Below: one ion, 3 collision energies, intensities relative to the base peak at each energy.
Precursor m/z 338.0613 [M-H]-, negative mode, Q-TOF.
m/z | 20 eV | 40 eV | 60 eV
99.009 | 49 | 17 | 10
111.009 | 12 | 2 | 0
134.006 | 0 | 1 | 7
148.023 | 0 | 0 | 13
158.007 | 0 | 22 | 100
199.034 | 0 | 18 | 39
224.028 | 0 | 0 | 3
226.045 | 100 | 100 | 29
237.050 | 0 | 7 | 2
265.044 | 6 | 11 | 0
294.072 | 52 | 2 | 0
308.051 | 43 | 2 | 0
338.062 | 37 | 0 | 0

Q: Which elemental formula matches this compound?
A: C17H13N3O3S
Q: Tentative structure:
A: O=C1CC(C(=O)Nc2ccc(-c3nc4ccccc4s3)cn2)CO1
